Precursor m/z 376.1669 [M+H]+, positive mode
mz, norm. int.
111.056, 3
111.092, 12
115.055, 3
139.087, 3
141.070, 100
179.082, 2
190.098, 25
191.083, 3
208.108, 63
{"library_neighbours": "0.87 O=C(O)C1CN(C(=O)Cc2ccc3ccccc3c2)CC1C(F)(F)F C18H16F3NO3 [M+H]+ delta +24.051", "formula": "C22H21N3O3", "smiles": "O=C(Cc1cccc2ccccc12)N1CC2CN(C(=O)c3ccon3)CC2C1", "name": "1-[(3aR,6aS)-5-(1,2-oxazole-3-carbonyl)-octahydropyrrolo[3,4-c]pyrrol-2-yl]-2-(naphthalen-1-yl)ethan-1-one", "instrument": "Bruker timsTOF Pro 2", "collision_energy": "40 eV", "ccs": "185.2"}
